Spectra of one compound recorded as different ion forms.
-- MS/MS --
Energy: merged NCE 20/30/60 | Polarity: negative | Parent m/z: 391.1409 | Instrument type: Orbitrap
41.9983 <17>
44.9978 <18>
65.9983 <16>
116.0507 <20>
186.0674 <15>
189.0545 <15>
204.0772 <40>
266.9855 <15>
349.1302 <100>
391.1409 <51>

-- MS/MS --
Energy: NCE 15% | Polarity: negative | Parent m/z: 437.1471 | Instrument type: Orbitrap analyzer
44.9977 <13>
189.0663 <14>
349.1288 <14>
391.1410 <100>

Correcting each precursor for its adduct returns 392.1482 from 391.1409 as [M-H]-, 392.1489 from 437.1471 as [M+HCOO]-.
{"formula": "C21H20N4O4", "fragments": "from the [M-H]- precursor, 349.1302 C19H17N4O3-; 204.0772 C10H10N3O2-; 116.0507 C8H6N-; 65.9983 C3NO-; 41.9983 CNO-", "smiles": "c1cccc(OC)c1NC(=O)Cc1noc(C2Cc3ccccc3N2C(C)=O)n1"}
